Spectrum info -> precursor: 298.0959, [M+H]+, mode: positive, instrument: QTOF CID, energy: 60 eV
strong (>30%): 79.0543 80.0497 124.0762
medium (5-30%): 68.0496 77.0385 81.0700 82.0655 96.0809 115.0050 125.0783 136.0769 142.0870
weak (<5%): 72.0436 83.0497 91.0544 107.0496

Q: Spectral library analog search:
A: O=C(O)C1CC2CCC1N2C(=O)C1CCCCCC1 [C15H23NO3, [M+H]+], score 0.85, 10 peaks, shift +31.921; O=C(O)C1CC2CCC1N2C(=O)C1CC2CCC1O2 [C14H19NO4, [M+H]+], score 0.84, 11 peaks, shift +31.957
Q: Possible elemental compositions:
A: C12H8FN9 (-0.2 ppm), C8H13F2N5O5 (+0.5 ppm), C13H16ClN3O3 (+2.0 ppm), C12H21Cl2NO3 (-4.1 ppm), C10H16FNO8 (+8.8 ppm); 36 CHNOPSFCl formulas within 10 ppm
Q: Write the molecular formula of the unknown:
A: C13H16ClN3O3
Q: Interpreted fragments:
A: 124.0762 C7H10NO+, 81.0700 C6H9+, 80.0497 C5H6N+, 79.0543 C6H7+, 77.0385 C6H5+
Q: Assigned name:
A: 7-[3-(4-chloro-1H-pyrazol-1-yl)propanoyl]-7-azabicyclo[2.2.1]heptane-2-carboxylic acid
Q: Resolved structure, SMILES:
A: O=C(O)C1CC2CCC1N2C(=O)CCn1cc(Cl)cn1
